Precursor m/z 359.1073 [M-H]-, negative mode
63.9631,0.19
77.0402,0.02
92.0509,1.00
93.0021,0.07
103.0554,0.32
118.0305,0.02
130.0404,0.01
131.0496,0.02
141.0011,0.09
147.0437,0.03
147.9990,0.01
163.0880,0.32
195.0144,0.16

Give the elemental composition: C18H20N2O4S
Resolved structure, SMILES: CCNC(=O)c1cccc(NC(=O)c2ccccc2S(=O)(=O)CC)c1
What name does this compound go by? 3-[2-(ethanesulfonyl)benzamido]-N-ethylbenzamide
MS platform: Bruker timsTOF Pro 2
Which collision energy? 60 eV
CCS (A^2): 188.1
